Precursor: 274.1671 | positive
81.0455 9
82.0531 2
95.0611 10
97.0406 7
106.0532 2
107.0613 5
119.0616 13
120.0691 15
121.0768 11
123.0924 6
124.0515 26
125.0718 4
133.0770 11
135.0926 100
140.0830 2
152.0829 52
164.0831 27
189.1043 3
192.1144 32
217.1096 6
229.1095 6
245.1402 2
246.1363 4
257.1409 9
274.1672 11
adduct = [M+H]+
candidate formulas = C11H20FN5O2 (-1.0 ppm), C6H21ClFN9 (+2.1 ppm), C14H19N5O (+3.2 ppm), C13H23NO5 (+8.1 ppm); 10 CHNOPSFCl formulas within 10 ppm
formula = C14H19N5O
precursor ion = C14H20N5O+
fragments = 192.1144 C10H14N3O+; 164.0831 C8H10N3O+; 152.0829 C7H10N3O+; 135.0926 C8H11N2+; 124.0515 C5H6N3O+; 121.0768 C7H9N2+; 120.0691 C7H8N2+; 119.0616 C7H7N2+
groups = imidazole
smiles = n12ccnc1CCC(CNc1nccn(CC)c1=O)C2
instrument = Bruker timsTOF Pro 2
collision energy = 40 eV
ccs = 164.1
